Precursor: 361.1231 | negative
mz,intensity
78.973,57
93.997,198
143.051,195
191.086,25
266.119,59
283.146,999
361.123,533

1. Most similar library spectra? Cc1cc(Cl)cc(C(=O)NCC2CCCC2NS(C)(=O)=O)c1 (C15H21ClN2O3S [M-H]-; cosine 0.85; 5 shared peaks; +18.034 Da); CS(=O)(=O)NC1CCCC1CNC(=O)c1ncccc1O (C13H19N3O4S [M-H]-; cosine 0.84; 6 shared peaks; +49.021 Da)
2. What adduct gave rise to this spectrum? [M-H]-
3. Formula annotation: C18H22N2O4S
4. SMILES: c1ccc2cc(O)c(C(=O)N3CCCCC3CNS(C)(=O)=O)cc2c1
5. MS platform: Bruker timsTOF Pro 2
6. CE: stepped 20/40/60 eV
7. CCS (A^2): 185.2
